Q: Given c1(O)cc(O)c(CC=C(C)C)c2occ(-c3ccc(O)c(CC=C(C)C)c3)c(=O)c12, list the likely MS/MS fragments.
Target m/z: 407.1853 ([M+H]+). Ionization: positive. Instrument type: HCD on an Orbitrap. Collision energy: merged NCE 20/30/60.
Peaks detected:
69.0698 8 C5H9+
131.0492 27
165.0185 6
267.0654 4 C16H11O4+
283.0605 19 C16H11O5+
295.0606 35 C17H11O5+
351.1230 100 C21H19O5+
407.1860 10 C25H27O5+
